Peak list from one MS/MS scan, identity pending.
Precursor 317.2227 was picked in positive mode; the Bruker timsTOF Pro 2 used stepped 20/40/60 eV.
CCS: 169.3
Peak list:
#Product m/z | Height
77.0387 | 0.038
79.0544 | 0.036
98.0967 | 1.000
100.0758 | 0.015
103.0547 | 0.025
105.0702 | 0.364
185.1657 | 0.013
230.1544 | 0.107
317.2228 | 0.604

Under [M+H]+, neutral M equals 317.2227 - 1.0073 = 316.2154 Da.
Accurate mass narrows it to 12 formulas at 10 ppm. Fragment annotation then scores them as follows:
C19H28N2O2 +1.1 ppm, 100%
C12H25FN8O +6.0 ppm, 98%
C15H24N8 +9.6 ppm, 98%
The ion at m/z 185.1657 discriminates the candidates: C19H28N2O2 gives C10H21N2O+, while C15H24N8 offers no subformula.
Formula C19H28N2O2 matches the most product ion signal (+1.1 ppm, 7 rings plus double bonds).
Fragment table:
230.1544 C15H20NO+, loss of morpholine (C4H9NO)
105.0702 C8H9+, loss of C11H20N2O2
98.0967 C6H12N+, loss of C13H17NO2
79.0544 C6H7+, loss of C13H22N2O2
77.0387 C6H5+, loss of C13H24N2O2; phenyl
Annotated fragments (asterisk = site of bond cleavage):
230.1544 *CC1CCN(C(=O)Cc2ccccc2C)CC1
105.0702 *Cc1ccccc1C
98.0967 *CC1CCN(*)CC1
79.0544 *c1ccccc1*
These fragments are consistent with 2-(2-methylphenyl)-1-{4-[(morpholin-4-yl)methyl]piperidin-1-yl}ethan-1-one, C19H28N2O2 (Cc1ccccc1CC(=O)N1CCC(CN2CCOCC2)CC1).
